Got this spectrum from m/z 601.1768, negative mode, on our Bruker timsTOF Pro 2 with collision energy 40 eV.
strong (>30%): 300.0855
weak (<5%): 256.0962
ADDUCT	[2M-H]-
FORMULA	C14H14F3NO3
SMILES	CC(NC(=O)C1CC1c1ccccc1C(F)(F)F)C(=O)O
